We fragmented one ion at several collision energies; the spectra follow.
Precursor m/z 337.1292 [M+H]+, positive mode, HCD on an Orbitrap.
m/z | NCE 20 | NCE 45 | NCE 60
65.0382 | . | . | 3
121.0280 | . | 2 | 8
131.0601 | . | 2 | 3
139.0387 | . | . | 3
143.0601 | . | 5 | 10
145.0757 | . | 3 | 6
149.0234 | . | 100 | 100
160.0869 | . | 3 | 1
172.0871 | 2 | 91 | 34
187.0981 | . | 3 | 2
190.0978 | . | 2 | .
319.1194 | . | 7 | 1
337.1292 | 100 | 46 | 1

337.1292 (C18H17N4O3+) is most intense at low collision energy but is overtaken by 149.0234 (C8H5O3+) at high collision energy.
1. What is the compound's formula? C18H16N4O3
2. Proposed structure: Cn1cc(-c2ccc(CNC(=O)c3ccc4c(c3)OCO4)cn2)cn1
